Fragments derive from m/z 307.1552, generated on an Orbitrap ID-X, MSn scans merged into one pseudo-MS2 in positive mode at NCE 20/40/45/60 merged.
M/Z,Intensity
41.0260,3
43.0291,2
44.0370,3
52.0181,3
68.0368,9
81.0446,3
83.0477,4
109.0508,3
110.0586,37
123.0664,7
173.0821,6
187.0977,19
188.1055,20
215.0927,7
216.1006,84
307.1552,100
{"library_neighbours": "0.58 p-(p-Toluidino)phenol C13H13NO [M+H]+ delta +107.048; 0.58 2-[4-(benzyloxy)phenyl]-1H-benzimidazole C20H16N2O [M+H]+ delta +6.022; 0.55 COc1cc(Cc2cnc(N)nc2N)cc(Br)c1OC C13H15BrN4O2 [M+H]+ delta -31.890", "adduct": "[M+H]+", "neutral_mass": "306.1481", "formula": "C18H18N4O", "smiles": "Nc1ncc(Cc2ccc(OCc3ccccc3)cc2)c(N)n1"}
